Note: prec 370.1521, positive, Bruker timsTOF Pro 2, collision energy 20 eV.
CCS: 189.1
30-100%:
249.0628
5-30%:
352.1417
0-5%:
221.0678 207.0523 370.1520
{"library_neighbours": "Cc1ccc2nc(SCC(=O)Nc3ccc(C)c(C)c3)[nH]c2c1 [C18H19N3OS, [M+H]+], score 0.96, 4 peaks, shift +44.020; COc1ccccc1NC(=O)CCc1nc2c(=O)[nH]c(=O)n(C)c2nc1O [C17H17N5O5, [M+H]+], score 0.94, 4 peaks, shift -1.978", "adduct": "[M+H]+", "formula": "C18H19N5O4", "precursor_ion": "C18H20N5O4+", "fragments": "352.1417 C18H18N5O3+; 249.0628 C10H9N4O4+; 221.0678 C9H9N4O3+", "rdbe": "12", "smiles": "c1ccc(C)c(NC(=O)CCc2nc3c(=O)[nH]c(=O)n(C)c3nc2O)c1C"}
